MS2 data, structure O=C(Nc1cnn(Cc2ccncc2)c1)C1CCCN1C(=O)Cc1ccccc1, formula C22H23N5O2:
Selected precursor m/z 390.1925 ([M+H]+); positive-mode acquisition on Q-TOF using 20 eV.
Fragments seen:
over 30% | 188.1077, 216.1027
5 to 30% | 70.0656, 390.1929
up to 5% | 272.1521
CCS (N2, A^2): 184.4
